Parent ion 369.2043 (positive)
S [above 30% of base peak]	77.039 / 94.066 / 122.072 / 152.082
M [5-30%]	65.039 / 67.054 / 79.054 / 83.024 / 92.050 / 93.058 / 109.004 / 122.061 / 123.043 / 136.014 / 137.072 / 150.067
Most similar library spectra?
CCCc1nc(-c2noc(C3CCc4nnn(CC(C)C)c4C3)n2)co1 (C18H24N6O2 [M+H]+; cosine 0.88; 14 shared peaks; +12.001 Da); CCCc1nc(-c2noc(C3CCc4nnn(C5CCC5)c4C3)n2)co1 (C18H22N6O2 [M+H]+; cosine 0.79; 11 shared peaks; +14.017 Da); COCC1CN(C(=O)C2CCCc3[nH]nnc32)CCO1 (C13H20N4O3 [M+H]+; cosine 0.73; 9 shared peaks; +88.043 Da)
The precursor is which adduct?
[M+H]+
Candidate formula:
C19H24N6O2
PRECURSOR_FORMULA:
C19H25N6O2+
Exercise: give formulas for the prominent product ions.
152.082 C7H10N3O+, 122.072 C6H8N3+, 94.066 C6H8N+, 83.024 C3H3N2O+, 67.054 C5H7+
Putative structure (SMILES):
CCCc1nc(-c2noc(C3CCc4nnn(C5CCCC5)c4C3)n2)co1
Record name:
1-cyclopentyl-6-[3-(2-propyl-1,3-oxazol-4-yl)-1,2,4-oxadiazol-5-yl]-4,5,6,7-tetrahydro-1H-1,2,3-benzotriazole
Which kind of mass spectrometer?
Bruker timsTOF Pro 2
Collision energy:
60 eV
Collision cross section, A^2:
189.8
